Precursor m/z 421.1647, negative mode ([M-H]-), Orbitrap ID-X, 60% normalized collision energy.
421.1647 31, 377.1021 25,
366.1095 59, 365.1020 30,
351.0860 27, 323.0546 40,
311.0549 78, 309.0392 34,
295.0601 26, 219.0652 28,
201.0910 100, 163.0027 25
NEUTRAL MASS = 422.1729
FORMULA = C25H26O6
NEUTRAL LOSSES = C4H8 (butene) to 365.1020
RDBE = 13
CLASS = Phenylpropanoids and polyketides / Flavonoids
GROUPS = phenol, benzene ring, prenyl
NAME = Epimedokoreanin B
SMILES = CC(C)=CCc1cc(-c2cc(=O)c3c(O)cc(O)c(CC=C(C)C)c3o2)cc(O)c1O
